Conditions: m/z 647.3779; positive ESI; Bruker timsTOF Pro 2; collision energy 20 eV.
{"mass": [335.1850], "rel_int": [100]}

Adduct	[2M+Na]+
Formula	C18H24N4O
